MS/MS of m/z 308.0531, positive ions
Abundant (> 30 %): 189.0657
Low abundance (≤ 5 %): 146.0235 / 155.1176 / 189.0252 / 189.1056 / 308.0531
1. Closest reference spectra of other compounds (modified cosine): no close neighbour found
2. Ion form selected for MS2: [M+H]+
3. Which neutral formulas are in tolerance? C13H13N3O2S2 (+2.9 ppm), C8H15ClFNO8 (-3.9 ppm), C11H15FNO4PS (+4.8 ppm); 38 CHNOPSFCl formulas within 5 ppm
4. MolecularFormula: C13H13N3O2S2
5. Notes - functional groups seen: thioether; benzene ring; pyrimidine
6. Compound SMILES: O=c1[nH]c2ccccc2c(=O)n1CCSC1=NCCS1
7. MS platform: Orbitrap ID-X
8. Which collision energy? NCE 20%
